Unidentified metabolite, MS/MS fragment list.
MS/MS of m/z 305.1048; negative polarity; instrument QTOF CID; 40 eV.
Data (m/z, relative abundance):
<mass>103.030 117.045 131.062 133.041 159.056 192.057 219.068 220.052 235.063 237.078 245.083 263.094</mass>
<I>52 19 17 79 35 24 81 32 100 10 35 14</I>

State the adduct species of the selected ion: [M-H]-
Formula: C17H14N4O2
Molecular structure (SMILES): CC1CC(=O)Nc2ccccc2N1C(=O)c1ccc(C#N)cn1
